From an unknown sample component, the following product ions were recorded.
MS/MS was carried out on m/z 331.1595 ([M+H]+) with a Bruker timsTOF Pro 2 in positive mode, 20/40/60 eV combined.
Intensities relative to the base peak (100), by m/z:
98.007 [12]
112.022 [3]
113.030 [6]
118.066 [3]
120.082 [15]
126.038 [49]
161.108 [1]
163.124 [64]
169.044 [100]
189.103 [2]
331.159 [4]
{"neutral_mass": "330.1514", "formula": "C17H22N4OS", "smiles": "CC(CNC(=O)N1CCN(c2ccccc2)CC1)c1nccs1", "name": "4-phenyl-N-[2-(1,3-thiazol-2-yl)propyl]piperazine-1-carboxamide"}
